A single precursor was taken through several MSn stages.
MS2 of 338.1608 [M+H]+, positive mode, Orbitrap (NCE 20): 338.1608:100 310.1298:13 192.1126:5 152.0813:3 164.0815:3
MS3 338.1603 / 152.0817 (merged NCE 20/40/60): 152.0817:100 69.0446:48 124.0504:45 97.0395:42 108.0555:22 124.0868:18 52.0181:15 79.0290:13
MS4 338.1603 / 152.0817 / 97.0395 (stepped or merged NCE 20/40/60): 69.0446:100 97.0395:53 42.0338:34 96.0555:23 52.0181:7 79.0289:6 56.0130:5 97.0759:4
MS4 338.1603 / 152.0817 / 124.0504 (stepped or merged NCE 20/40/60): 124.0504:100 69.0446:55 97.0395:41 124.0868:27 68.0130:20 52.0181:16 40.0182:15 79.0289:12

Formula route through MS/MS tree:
C18H20N5O2+, minus C11H10N2O gives C7H10N3O+, minus C3H5N gives C4H5N2O+
C18H20N5O2+, minus C11H10N2O gives C7H10N3O+, minus C2H4 gives C5H6N3O+
Question: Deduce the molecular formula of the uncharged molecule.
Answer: C18H19N5O2
Question: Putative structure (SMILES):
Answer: CCOc1nccnc1N1CCC(NC(=O)c2ccc(C#N)cc2)C1
Question: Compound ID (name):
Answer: 4-CYANO-N-[1-(3-ETHOXYPYRAZIN-2-YL)PYRROLIDIN-3-YL]BENZAMIDE
